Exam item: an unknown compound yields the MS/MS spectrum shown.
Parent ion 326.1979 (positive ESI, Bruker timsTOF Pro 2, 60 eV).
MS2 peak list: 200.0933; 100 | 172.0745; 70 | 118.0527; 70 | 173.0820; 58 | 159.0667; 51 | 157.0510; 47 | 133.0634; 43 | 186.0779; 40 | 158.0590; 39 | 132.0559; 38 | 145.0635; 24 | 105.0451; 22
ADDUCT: [M+H]+
FORMULA: C18H23N5O
NAME: 4-cyclobutoxy-1-[4-(pyrazin-2-yl)pyrimidin-2-yl]azepane
SMILES: n1c(-c2cnccn2)ccnc1N1CCCC(OC2CCC2)CC1
